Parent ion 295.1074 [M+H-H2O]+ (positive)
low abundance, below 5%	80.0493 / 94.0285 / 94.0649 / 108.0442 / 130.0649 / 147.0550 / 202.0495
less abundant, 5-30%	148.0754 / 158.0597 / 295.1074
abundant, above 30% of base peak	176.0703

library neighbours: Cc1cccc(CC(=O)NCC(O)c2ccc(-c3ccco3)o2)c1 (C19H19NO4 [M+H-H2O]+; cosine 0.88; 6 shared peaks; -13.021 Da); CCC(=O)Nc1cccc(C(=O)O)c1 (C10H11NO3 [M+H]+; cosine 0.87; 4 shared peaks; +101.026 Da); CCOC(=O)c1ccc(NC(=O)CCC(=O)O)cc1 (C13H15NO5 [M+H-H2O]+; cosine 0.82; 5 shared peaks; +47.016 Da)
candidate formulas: C17H16N2O4 (-1.0 ppm), C8H18FN6O4P (-1.4 ppm), C10H13F5N6 (-4.8 ppm); 26 CHNOPSFCl formulas within 5 ppm
formula: C17H16N2O4
fragments: 202.0495 C11H8NO3+; 176.0703 C10H10NO2+; 158.0597 C10H8NO+; 148.0754 C9H10NO+; 94.0649 C6H8N+
smiles: O=C(NCC(O)c1ccc(-c2ccco2)o1)Nc1ccccc1
instrument: Orbitrap ID-X
collision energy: 15% (normalized)
